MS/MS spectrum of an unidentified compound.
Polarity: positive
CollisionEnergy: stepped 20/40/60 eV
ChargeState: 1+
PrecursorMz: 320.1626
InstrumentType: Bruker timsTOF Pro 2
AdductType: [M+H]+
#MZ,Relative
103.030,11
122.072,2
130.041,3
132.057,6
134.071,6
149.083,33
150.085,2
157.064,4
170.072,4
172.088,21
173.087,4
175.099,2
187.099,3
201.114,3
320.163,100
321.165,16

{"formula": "C17H17N7", "smiles": "Cc1cn2nc(NC3CCN(c4ccc(C#N)cn4)C3)ccc2n1", "name": "6-[3-({2-methylimidazo[1,2-b]pyridazin-6-yl}amino)pyrrolidin-1-yl]pyridine-3-carbonitrile"}
